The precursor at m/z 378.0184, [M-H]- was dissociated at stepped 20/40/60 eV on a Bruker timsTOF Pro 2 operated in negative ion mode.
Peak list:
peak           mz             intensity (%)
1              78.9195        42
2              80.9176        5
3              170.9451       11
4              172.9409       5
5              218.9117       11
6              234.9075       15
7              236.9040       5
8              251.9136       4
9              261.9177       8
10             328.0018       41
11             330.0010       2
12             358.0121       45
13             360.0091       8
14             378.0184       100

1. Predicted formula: C14H19BrFNO3S
2. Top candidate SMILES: O=S(=O)(NCC1(CO)CCCCC1)c1cc(Br)ccc1F
